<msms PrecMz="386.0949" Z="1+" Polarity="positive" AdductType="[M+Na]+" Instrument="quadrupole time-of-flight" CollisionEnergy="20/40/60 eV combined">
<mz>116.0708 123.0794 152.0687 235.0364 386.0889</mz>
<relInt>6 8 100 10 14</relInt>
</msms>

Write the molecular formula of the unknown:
C17H18FN3O3S
Functional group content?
carboxylic acid, urea, benzene ring, piperidine, thiazole, aryl fluoride
2D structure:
O=C(O)C1CCCN(C(=O)Nc2ncc(Cc3ccc(F)cc3)s2)C1
